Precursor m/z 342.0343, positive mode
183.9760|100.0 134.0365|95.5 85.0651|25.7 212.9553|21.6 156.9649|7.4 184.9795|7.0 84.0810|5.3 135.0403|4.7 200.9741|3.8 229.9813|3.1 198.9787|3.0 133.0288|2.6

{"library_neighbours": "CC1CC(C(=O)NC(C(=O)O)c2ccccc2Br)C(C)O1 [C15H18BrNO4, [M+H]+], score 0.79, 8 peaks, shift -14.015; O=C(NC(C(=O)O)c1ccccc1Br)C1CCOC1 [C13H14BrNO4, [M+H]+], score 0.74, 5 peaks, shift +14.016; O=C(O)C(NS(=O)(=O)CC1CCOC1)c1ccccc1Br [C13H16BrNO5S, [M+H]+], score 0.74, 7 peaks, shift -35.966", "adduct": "[M+H]+", "neutral_mass": "341.0263", "formula": "C14H16BrNO4", "precursor_ion": "C14H17BrNO4+", "fragments": "212.9553 C8H6BrO2+, 183.9760 C7H7BrN+, 156.9649 C6H6Br+, 134.0365 C8H6O2+, 85.0651 C5H9O+", "groups": "carboxylic acid, amide, benzene ring, aryl bromide", "smiles": "O=C(NC(C(=O)O)c1ccccc1Br)C1CCOCC1", "instrument": "Bruker timsTOF Pro 2", "collision_energy": "40 eV", "ccs": "165.9"}
